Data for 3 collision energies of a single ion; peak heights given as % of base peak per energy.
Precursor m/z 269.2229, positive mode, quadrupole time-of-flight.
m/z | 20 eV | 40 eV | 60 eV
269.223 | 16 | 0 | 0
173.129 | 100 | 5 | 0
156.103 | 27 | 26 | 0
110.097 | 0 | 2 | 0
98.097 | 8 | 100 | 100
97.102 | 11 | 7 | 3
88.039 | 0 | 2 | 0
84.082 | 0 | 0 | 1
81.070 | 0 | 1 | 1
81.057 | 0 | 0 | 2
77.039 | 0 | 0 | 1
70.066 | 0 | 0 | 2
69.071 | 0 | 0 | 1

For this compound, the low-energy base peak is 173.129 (C8H17N2O2+) and the high-energy base peak is 98.097 (C6H12N+).
Which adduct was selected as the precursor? [M+H]+
Assigned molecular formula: C15H28N2O2
In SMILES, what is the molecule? CC1CCCCC1OCC(=O)N1CCC(N)CC1C
Name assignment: 1-(4-amino-2-methylpiperidin-1-yl)-2-[(2-methylcyclohexyl)oxy]ethan-1-one
